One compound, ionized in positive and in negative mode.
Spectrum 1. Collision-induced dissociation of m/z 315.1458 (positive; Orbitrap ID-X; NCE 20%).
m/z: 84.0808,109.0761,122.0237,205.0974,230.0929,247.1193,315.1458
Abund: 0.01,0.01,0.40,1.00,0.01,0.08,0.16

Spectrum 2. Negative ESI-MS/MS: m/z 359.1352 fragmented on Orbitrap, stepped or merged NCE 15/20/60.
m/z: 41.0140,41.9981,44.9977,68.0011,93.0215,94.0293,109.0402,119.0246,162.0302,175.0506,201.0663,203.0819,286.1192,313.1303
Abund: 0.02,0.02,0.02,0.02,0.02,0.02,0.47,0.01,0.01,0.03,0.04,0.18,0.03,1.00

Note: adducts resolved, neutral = 314.1385 from 315.1458 as [M+H]+; 314.1370 from 359.1352 as [M+HCOO]-.
Which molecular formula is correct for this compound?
C16H18N4O3
Fragmentation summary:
from the [M+H]+ precursor, 247.1193 C12H15N4O2+, 205.0974 C11H13N2O2+, 122.0237 C6H4NO2+
Structural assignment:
O=C(c1cncc(O)c1)N1CCCCC1c1noc(C2CC2)n1
